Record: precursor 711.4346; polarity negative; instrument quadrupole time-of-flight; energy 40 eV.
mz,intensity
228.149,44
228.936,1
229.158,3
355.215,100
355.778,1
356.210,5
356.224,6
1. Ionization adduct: [2M-H]-
2. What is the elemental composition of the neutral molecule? C20H28N4O2
3. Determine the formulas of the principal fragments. 355.215 C20H27N4O2-, 228.149 C14H18N3-
4. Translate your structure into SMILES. CC(C)(C)c1cc(NC(=O)NC2CCOCC2)n(-c2cccc(C)c2)n1
5. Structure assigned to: 3-[3-tert-butyl-1-(3-methylphenyl)-1H-pyrazol-5-yl]-1-(oxan-4-yl)urea
